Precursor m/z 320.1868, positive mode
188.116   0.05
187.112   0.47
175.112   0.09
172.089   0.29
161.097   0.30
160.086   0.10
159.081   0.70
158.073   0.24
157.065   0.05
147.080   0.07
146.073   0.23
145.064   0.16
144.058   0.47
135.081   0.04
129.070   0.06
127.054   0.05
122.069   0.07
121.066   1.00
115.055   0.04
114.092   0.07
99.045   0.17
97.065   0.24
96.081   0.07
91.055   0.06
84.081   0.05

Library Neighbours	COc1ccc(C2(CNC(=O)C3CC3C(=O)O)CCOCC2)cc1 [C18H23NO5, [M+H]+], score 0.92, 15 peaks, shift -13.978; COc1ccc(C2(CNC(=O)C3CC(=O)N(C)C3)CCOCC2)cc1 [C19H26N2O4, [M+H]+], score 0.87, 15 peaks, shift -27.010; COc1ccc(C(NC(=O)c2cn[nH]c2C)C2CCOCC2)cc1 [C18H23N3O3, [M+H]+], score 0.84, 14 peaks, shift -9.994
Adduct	[M+H]+
Neutral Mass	319.1784
Formula	C18H25NO4
Fragments	187.112 C13H15O+, 161.097 C11H13O+, 159.081 C11H11O+, 144.058 C10H8O+, 121.066 C8H9O+
Smiles	COc1ccc(C2(CNC(=O)C3CCOC3)CCOCC2)cc1
Instrument	Bruker timsTOF Pro 2
Collision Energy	40 eV
